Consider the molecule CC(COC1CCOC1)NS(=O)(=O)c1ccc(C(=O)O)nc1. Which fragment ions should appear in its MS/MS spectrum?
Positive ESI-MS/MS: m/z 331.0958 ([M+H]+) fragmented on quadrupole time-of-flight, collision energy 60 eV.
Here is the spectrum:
66.034 16
69.033 23
71.049 26
78.034 100
80.050 24
93.044 17
93.056 17
94.029 40
96.045 18
104.014 36
107.036 20
120.045 13
122.024 64
135.056 31
157.007 27
181.098 26
